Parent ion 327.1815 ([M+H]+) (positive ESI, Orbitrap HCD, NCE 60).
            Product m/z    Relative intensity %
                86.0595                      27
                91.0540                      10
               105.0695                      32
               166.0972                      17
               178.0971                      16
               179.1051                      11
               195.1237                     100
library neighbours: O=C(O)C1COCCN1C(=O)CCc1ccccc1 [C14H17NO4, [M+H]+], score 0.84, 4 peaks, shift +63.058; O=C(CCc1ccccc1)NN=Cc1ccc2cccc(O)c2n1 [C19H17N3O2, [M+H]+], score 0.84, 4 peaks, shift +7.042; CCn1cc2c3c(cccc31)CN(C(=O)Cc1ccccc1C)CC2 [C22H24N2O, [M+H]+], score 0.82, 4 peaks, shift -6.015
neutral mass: 326.1743
formula: C18H22N4O2
rdbe: 10
smiles: O=C(CCc1ccccc1)NCc1nccc(N2CCOCC2)n1
